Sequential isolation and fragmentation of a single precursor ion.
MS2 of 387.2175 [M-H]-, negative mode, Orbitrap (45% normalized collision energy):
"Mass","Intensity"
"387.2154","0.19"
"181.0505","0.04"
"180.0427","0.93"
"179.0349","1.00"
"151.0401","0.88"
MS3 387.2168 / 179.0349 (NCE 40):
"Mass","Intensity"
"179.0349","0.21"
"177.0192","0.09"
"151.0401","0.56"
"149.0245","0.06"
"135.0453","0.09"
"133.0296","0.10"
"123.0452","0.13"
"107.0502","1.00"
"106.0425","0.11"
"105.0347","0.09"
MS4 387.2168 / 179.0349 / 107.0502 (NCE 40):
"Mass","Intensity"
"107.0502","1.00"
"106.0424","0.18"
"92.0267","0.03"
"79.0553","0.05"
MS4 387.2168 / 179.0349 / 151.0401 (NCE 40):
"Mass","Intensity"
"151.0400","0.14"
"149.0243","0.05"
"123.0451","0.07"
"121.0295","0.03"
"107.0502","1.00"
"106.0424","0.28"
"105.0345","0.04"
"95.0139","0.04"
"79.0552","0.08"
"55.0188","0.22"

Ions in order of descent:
C23H31O5-, minus C14H24O gives C9H7O4-, minus C2O3 gives C7H7O-
C23H31O5-, minus C14H24O gives C9H7O4-, minus CO gives C8H7O3-
1. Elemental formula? C23H32O5
2. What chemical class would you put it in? Organic oxygen compounds > Organooxygen compounds > Carbonyl compounds
3. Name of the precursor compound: Myrothecisin D
4. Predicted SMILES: C(c1c(O)cc(CO)c(C=O)c1O)C1(C)C2=CCC(O)C(C)(C)C2CCC1C
